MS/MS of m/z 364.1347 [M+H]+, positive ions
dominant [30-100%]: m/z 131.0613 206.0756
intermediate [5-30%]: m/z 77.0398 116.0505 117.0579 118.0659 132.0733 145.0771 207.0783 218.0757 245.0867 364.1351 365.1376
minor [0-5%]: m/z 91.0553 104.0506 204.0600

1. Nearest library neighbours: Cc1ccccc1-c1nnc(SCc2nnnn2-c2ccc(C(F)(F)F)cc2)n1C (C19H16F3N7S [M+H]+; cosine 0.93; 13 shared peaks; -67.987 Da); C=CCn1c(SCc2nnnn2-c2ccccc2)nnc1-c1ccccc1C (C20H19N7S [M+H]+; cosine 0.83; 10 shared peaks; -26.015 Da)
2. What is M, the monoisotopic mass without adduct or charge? 363.1266
3. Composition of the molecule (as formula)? C18H17N7S
4. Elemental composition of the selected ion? C18H18N7S+
5. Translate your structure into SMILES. Cc1ccccc1-c1nnc(SCc2nnnn2-c2ccccc2)n1C
6. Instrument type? Bruker timsTOF Pro 2
7. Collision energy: 20/40/60 eV combined
8. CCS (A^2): 184.8
